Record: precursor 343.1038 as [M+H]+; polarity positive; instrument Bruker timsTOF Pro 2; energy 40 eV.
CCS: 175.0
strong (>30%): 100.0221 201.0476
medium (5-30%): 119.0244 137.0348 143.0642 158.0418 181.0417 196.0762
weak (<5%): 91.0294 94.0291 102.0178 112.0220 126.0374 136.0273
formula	C14H16F2N4O2S
smiles	CN(CCc1nccs1)C(=O)Nc1cccc(OCC(F)F)n1
name	1-[6-(2,2-difluoroethoxy)pyridin-2-yl]-3-methyl-3-[2-(1,3-thiazol-2-yl)ethyl]urea
